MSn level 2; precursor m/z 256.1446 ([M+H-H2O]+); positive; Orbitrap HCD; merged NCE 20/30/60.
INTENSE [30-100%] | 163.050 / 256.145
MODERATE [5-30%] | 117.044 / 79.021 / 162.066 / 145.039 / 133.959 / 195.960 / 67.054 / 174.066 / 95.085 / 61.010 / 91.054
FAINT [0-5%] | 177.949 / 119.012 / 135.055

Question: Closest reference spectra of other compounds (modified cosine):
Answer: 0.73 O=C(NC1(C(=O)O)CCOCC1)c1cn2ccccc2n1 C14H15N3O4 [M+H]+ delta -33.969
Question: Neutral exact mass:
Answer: 273.1477
Question: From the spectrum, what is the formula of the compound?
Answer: C15H19N3O2
Question: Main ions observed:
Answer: 174.066 C9H8N3O+; 162.066 C8H8N3O+; 145.039 C8H5N2O+; 117.044 C7H5N2+; 67.054 C5H7+
Question: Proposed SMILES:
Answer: O=C(NCC(O)C1CCCC1)c1cc2cccnc2[nH]1
